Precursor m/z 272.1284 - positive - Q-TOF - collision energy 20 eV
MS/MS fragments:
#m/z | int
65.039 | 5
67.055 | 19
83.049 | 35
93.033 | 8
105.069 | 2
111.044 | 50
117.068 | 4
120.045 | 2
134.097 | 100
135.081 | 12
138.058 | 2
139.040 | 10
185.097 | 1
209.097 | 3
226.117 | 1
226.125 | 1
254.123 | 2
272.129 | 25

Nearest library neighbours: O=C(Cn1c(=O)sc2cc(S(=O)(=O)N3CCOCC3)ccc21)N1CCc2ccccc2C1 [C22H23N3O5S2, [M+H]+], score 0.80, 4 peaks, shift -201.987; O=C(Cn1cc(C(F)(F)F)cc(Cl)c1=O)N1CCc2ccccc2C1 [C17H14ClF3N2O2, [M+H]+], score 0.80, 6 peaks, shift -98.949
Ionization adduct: [M+H]+
Best-fit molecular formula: C16H17NO3
Structure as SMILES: O=C(O)C12CC(C(=O)NC3(c4ccccc4)CC3)(C1)C2
